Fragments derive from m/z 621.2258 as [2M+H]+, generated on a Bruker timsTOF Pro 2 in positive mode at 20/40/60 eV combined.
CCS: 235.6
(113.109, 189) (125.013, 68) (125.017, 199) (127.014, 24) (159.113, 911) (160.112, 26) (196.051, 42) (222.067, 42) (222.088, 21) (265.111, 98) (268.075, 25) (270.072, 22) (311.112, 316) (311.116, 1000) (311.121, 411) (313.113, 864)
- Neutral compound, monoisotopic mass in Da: 310.1084
- Composition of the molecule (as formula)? C15H19ClN2O3
- Annotate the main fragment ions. 311.116 C15H20ClN2O3+; 265.111 C14H18ClN2O+; 159.113 C7H15N2O2+; 125.017 C7H6Cl+; 113.109 C6H13N2+
- Can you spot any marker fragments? 125.017 = chlorobenzyl
- Report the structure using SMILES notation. c1cccc(CC(=O)N2CCN(C(C)C(=O)O)CC2)c1Cl
